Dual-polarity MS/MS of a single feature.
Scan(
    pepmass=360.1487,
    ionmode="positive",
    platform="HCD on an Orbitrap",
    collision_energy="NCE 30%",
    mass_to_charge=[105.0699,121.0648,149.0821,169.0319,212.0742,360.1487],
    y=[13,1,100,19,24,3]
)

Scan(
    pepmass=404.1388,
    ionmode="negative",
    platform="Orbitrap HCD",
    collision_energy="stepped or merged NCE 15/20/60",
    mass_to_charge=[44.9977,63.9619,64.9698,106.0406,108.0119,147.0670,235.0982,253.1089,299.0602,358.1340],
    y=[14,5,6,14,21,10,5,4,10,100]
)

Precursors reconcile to 359.1414 from 360.1487 as [M+H]+, 359.1406 from 404.1388 as [M+HCOO]-.
Molecular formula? C17H21N5O2S
Which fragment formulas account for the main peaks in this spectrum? from the [M+H]+ precursor, 212.0742 C10H14NO2S+, 169.0319 C8H9O2S+, 149.0821 C7H9N4+, 105.0699 C8H9+
Structure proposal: Cc1cc2c(NC(C)c3cccc(S(=O)(=O)N(C)C)c3)nccn2n1
